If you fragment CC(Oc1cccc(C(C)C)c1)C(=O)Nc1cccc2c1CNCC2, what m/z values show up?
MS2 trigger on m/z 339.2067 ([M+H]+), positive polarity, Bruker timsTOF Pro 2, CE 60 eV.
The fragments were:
Intense: m/z 132.0817
Moderate: m/z 91.0548, 103.0547, 105.0704, 115.0550, 117.0581, 118.0652, 119.0790, 120.0816, 128.0567, 130.0660, 131.0735, 143.0733, 146.0937, 147.0924, 158.0971, 185.1081, 201.1025, 203.1184
